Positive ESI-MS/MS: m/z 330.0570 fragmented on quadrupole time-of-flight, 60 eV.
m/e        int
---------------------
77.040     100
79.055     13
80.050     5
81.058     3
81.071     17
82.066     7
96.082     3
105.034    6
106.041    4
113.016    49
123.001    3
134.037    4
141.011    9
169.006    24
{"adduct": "[M+H]+", "formula": "C14H16ClNO4S", "smiles": "Cc1c(Cl)cc(S(=O)(=O)N2CC3CC2(C)C3)cc1C(=O)O"}
